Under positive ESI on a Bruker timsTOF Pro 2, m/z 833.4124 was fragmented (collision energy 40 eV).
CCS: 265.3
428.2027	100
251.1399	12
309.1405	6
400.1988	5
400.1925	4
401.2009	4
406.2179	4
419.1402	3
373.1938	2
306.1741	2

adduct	[2M+Na]+
neutral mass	405.2125
formula	C18H27N7O4
groups	ester, amide, piperidine
smiles	CCOC(=O)C1CCN(C(=O)CN(C)C(=O)C2=C(C)N(C)c3nnnn3C2)CC1
